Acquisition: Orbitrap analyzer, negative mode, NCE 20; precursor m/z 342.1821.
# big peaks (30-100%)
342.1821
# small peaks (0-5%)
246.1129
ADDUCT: [M-H]-
NEUTRAL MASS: 343.1896
FORMULA: C19H25N3O3
GROUPS: ester; ketone; methoxy; pyrazole
SMILES: C1(C)(C)CC(=O)C2=C(C1)NC(C)=C(C(=O)OC)C2c1cnn(C)c1C
NAME: methyl 4-(1,5-dimethyl-1H-pyrazol-4-yl)-2,7,7-trimethyl-5-oxo-1,4,5,6,7,8-hexahydro-3-quinolinecarboxylate
